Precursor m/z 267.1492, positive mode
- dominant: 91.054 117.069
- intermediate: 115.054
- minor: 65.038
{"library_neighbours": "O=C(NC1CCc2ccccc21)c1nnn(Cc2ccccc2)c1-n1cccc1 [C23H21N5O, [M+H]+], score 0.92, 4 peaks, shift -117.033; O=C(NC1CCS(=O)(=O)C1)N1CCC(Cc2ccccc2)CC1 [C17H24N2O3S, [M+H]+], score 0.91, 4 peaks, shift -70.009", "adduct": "[M+H]+", "neutral_mass": "266.1419", "formula": "C17H18N2O", "fragments": "117.069 C9H9+; 115.054 C9H7+; 91.054 C7H7+", "diagnostic_ions": "91.054 = benzyl/tropylium", "rdbe": "10", "groups": "urea; benzene ring", "smiles": "O=C(NCc1ccccc1)NC1Cc2ccccc2C1", "instrument": "Orbitrap ID-X", "collision_energy": "NCE 60%"}
